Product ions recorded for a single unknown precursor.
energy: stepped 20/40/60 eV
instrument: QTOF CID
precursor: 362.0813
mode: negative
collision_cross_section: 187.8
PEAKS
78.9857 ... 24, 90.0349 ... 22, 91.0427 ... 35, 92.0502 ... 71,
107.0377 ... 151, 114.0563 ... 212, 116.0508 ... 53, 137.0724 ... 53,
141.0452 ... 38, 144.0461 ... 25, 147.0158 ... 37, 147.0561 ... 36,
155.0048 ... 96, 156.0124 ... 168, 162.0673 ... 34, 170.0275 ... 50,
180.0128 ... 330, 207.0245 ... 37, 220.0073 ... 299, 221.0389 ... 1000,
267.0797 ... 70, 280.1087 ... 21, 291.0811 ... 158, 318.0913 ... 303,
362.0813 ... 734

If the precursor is [M-H]-, then M = 362.0813 + 1.0073 = 363.0886 Da.
Elemental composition C16H17N3O5S (-0.9 ppm, RDBE 10), picked from 110 formulas within 10 ppm.
Which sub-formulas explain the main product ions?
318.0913 C15H16N3O3S-, loss of carbon dioxide (CO2)
291.0811 C14H15N2O3S-, loss of C2HNO2
221.0389 C10H9N2O2S-, loss of C6H7NO3
220.0073 C10H6NO3S-, loss of C6H10N2O2
207.0245 C9H7N2O2S-, loss of C7H9NO3
147.0561 C8H7N2O-, loss of C8H9NO4S
141.0452 C9H5N2-, loss of C7H11NO5S
114.0563 C5H8NO2-, loss of C11H8N2O3S
107.0377 C6H5NO-, loss of C10H11N2O4S
Fragment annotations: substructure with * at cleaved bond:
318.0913 *C1CCCN1C(=O)c1cnn(-c2ccccc2S(C)(=O)=O)c1
221.0389 *c1cnn(-c2ccccc2S(C)(=O)=O)c1
207.0245 *c1cnn(-c2ccccc2S(*)(=O)=O)c1
141.0452 *c1cnn(-c2ccccc2*)c1
The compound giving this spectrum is (2R)-1-[1-(2-methanesulfonylphenyl)-1H-pyrazole-4-carbonyl]pyrrolidine-2-carboxylic acid, C16H17N3O5S, SMILES CS(=O)(=O)c1ccccc1-n1cc(C(=O)N2CCCC2C(=O)O)cn1.
